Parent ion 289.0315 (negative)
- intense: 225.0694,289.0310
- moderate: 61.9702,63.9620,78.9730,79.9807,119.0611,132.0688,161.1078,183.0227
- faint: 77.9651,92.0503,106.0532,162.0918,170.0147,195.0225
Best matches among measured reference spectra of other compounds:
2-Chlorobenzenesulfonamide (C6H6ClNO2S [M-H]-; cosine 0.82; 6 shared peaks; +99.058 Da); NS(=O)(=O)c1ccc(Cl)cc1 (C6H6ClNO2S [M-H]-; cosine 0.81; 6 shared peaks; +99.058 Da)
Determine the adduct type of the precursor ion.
[M-H]-
Mass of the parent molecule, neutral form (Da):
290.0395
Formula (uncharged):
C10H14N2O4S2
Proposed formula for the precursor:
C10H13N2O4S2-
Peak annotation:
225.0694 C10H13N2O2S-; 183.0227 C7H7N2O2S-; 79.9807 H2NO2S-; 78.9730 HNO2S-; 77.9651 NO2S-; 63.9620 O2S-; 61.9702 NOS-
So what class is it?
Benzene and substituted derivatives / Sulfanilides
Which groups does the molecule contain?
aniline nitrogen, sulfonamide, benzene ring
What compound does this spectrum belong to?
sultiame
What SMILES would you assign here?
NS(=O)(=O)c1ccc(N2CCCCS2(=O)=O)cc1
Instrument:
Orbitrap ID-X, MSn scans merged into one pseudo-MS2
CE:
NCE 20/40/45/60 merged
